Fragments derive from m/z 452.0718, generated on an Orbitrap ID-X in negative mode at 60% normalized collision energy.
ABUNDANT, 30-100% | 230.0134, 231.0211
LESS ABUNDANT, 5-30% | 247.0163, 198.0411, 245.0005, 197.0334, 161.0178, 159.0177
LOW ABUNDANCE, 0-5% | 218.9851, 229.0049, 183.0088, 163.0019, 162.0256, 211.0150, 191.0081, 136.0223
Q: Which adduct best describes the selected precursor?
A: [M-H]-
Q: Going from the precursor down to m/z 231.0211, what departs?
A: C11H11NO2S
Q: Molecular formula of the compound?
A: C20H18F3N3O2S2
Q: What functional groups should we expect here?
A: sulfonamide; benzene ring; thiophene; pyrazole; trifluoromethyl
Q: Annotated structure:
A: Cc1sc(-c2cc(C(F)(F)F)[nH]n2)cc1S(=O)(=O)N1CC=C(c2ccccc2)CC1
